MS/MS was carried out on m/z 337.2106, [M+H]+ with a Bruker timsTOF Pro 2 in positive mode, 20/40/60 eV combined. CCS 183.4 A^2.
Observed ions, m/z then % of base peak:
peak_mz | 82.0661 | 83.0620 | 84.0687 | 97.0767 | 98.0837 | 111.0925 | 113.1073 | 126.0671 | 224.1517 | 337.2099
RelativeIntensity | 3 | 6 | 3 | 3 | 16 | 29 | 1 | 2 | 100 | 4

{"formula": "C14H24N8O2", "smiles": "C(c1nc(N(C)C)no1)N1CCN(Cc2nc(N(C)C)no2)CC1"}
